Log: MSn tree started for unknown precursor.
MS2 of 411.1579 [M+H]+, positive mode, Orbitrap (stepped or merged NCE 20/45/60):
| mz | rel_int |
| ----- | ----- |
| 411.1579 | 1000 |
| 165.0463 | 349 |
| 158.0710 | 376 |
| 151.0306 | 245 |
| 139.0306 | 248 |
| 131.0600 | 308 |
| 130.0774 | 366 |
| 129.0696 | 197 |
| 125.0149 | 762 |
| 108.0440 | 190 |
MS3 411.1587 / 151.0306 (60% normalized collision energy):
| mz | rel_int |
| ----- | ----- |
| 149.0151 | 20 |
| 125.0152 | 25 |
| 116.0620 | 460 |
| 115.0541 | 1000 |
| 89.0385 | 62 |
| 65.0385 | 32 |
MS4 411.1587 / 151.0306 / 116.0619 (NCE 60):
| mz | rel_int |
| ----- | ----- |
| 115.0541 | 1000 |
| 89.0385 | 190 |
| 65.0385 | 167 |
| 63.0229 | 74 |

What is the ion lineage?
C22H24ClN4O2+, minus C13H16N4O2 gives C9H8Cl+, minus Cl gives C9H8+
What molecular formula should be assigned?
C22H23ClN4O2
Give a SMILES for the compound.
Cc1nccn1-c1ncccc1CNC(=O)C1(c2ccccc2Cl)CCOCC1
